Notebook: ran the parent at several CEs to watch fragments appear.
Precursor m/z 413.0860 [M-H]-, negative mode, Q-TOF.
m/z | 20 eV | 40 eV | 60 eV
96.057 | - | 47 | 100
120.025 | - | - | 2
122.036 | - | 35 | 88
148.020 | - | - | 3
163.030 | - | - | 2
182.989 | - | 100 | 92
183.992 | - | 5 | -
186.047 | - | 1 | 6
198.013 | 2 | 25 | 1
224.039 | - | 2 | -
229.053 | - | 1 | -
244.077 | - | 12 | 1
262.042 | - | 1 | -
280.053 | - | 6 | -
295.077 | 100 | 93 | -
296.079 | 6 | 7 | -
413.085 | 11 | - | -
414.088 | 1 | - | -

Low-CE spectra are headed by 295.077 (C13H13ClFN4O-); high-CE spectra are headed by 96.057 (C4H6N3-).
1. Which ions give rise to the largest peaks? 295.077 C13H13ClFN4O-, 198.013 C9H6ClFNO-, 122.036 C5H4N3O-, 96.057 C4H6N3-
2. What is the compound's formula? C17H20ClFN4O3S
3. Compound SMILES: Cc1cc(NC(=O)CN(C)c2ccc(F)c(Cl)c2)n(C2CCS(=O)(=O)C2)n1
